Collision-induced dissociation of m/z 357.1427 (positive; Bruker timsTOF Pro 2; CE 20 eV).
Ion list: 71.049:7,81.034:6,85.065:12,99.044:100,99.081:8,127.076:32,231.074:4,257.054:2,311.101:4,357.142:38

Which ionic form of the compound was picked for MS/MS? [M+H]+
Formula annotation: C17H19F3N2O3
Putative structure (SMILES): CCOC1CC(c2nc(-c3ccc(COCC(F)(F)F)cc3)no2)C1
